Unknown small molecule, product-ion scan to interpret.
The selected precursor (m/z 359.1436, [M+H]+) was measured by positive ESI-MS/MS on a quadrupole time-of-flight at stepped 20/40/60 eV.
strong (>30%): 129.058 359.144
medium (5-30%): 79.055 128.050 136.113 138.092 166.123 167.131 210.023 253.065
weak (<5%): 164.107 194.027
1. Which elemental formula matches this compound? C19H22N2O3S
2. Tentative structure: O=S(=O)(c1cccc2ccncc12)N1CCOC2(CC3CCC2C3)C1
3. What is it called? 4'-(isoquinoline-8-sulfonyl)spiro[bicyclo[2.2.1]heptane-2,2'-morpholine]
